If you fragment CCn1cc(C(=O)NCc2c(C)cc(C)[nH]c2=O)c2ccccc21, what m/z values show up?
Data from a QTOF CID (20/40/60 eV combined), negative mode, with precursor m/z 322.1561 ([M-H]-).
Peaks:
122.0608|10 "C7H8NO-"; 134.0616|21 "C8H8NO-"; 187.0878|100 "C11H11N2O-"; 322.1560|34 "C19H20N3O2-"
